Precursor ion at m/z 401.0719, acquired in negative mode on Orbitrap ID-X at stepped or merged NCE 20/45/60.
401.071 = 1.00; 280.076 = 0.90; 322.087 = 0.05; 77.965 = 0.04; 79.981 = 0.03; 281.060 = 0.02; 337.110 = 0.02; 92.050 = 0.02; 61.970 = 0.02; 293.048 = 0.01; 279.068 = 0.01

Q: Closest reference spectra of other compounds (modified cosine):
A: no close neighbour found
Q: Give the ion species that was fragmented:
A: [M-H]-
Q: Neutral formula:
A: C20H19ClN2O3S
Q: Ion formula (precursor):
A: C20H18ClN2O3S-
Q: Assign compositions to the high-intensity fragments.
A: 79.981 H2NO2S-, 77.965 NO2S-
Q: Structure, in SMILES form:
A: CCC(=O)c1cc(-c2ccc(Cl)cc2)n(-c2ccc(S(N)(=O)=O)cc2)c1C
